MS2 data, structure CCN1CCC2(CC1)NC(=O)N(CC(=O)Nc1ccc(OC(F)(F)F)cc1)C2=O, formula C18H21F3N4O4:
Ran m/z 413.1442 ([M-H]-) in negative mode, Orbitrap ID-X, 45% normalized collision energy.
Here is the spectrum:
+++ over 30%: m/z 41.9980,176.0319,196.1081,210.1237,231.0376
++ 5 to 30%: m/z 193.0972,370.1368,413.1431
